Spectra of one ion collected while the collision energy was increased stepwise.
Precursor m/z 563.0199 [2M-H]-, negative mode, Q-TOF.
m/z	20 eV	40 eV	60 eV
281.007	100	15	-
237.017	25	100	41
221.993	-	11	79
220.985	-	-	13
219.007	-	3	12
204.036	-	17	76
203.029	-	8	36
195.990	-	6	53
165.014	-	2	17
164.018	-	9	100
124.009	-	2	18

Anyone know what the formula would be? C11H10N2O3S2. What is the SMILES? N(Cc1nc(C(=O)O)cs1)C(=O)c1cscc1C. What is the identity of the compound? 2-{[(4-methylthiophen-3-yl)formamido]methyl}-1,3-thiazole-4-carboxylic acid.
